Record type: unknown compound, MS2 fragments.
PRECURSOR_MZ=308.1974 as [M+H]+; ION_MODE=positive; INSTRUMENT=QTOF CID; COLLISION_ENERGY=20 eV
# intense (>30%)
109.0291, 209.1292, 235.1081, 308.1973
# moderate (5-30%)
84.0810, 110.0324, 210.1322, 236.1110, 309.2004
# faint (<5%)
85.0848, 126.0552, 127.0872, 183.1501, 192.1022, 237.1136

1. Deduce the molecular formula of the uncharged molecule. C16H25N3O3
2. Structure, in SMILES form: C1CC(NC(=O)c2ccoc2C)CCN1C(=O)NCC(C)C
